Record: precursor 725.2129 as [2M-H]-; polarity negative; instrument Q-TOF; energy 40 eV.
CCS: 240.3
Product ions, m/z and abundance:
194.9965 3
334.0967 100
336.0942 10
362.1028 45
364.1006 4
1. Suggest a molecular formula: C16H18ClN5O3
2. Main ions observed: 362.1028 C16H17ClN5O3-
3. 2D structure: O=C(O)CCC1CCCCN1C(=O)c1ccc(-n2cnnn2)cc1Cl
